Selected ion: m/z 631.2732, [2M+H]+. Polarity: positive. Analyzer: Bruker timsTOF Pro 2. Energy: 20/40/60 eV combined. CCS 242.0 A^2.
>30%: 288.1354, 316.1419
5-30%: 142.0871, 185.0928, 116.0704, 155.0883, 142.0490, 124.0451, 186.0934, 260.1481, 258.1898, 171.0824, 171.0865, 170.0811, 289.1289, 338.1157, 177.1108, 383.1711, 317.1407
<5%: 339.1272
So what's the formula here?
C15H17N5O3
Peak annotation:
316.1419 C15H18N5O3+, 170.0811 C8H12NO3+, 142.0871 C7H12NO2+, 142.0490 C6H8NO3+, 116.0704 C5H10NO2+
SMILES:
c1ccccc1-c1nnn(C(C)C(=O)N2CCC(C(=O)O)C2)n1
Compound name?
1-[2-(5-phenyl-2H-1,2,3,4-tetrazol-2-yl)propanoyl]pyrrolidine-3-carboxylic acid
